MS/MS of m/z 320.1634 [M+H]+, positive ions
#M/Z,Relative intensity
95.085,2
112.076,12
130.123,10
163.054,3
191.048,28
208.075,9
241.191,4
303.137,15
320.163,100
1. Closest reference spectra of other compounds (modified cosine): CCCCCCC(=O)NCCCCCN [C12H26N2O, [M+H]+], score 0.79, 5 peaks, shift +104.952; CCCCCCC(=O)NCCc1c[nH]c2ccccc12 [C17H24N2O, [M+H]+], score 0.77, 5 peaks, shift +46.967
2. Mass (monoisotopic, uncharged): 319.1566
3. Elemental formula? C13H25N3O4S
4. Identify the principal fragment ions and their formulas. 303.137 C13H23N2O4S+, 208.075 C6H14N3O3S+, 191.048 C6H11N2O3S+, 130.123 C7H16NO+, 112.076 C6H10NO+
5. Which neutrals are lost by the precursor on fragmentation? H3N (ammonia) to 303.137
6. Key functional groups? amide; alcohol; sulfonamide; piperidine
7. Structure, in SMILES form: C(O)C1CCC(NC(=O)C2CCN(S(N)(=O)=O)CC2)CC1
8. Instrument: Orbitrap ID-X
9. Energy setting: NCE 15%
